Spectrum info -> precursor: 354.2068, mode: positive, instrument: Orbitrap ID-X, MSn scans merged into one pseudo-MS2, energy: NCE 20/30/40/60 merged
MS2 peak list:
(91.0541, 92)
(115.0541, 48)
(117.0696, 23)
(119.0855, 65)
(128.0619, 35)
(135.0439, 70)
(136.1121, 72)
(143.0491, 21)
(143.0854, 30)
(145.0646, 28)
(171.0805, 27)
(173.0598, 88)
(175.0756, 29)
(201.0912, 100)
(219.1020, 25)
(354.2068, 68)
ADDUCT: [M+H]+
CANDIDATE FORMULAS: C22H27NO3 (+1.2 ppm), C12H25F2N7O3 (+2.3 ppm), C17H36ClNS2 (+5.0 ppm); 16 CHNOPSFCl formulas within 5 ppm
FORMULA: C22H27NO3
PRECURSOR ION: C22H28NO3+
DIAGNOSTIC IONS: 91.0541 = benzyl/tropylium
RDBE: 10
GROUPS: secondary amine, benzene ring
SMILES: CC(CNCC1(c2ccc3c(c2)OCO3)CCOCC1)c1ccccc1
